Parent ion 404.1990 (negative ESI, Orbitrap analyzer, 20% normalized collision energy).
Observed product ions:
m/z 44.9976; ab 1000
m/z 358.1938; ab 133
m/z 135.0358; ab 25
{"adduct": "[M+HCOO]-", "fragments": "358.1938 C20H25FN3O2-", "neutral_losses": "CH2O2 (formic acid from the adduct) to 358.1938", "formula": "C20H26FN3O2", "rdbe": "9", "groups": "amide, methoxy, aniline nitrogen, nitrile, benzene ring, piperidine, aryl fluoride", "smiles": "COC1CCCC1CNC(=O)C1CCN(c2ccc(C#N)cc2F)CC1"}
